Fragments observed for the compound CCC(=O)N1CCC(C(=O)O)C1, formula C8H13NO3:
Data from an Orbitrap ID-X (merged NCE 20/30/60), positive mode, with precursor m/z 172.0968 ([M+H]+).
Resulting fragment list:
HIGH, 30-100%: 116.070 [C5H10NO2+]; 98.060 [C5H8NO+]; 70.065 [C4H8N+]. MID, 5-30%: 172.097 [C8H14NO3+]; 69.033 [C4H5O+]; 57.033 [C3H5O+]. LOW, 0-5%: 154.086 [C8H12NO2+]; 68.049 [C4H6N+].
